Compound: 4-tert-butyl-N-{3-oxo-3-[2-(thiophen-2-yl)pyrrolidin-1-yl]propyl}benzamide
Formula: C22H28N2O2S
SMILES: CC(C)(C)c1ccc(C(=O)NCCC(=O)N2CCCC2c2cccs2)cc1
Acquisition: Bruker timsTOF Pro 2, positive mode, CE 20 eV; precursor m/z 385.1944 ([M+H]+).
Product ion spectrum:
strong (>30%): 154.069 [C8H12NS+] 232.134 [C14H18NO2+] 385.195 [C22H29N2O2S+]
medium (5-30%): 161.097 [C11H13O+] 208.079 [C11H14NOS+]
weak (<5%): 137.042 [C8H9S+] 367.185 [C22H27N2OS+]
Collision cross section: 203.8
